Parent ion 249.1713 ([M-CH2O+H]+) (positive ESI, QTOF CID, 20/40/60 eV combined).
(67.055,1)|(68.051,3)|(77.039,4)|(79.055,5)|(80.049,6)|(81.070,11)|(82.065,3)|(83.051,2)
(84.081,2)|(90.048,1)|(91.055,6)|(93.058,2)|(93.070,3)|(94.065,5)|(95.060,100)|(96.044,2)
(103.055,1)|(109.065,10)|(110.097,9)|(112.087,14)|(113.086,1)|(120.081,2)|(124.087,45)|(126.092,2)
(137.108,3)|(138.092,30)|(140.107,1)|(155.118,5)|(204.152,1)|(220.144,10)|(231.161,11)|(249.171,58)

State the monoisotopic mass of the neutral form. 278.1743. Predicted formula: C14H22N4O2. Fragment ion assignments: 138.092 C8H12NO+, 124.087 C6H10N3+, 95.060 C5H7N2+. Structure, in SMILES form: Cc1n[nH]cc1CN1CCN(C(=O)C2CCCO2)CC1.
